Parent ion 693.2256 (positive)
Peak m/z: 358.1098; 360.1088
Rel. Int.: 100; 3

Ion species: [2M+Na]+. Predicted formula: C17H21NO4S. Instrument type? Bruker timsTOF Pro 2. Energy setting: 60 eV. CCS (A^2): 254.8.
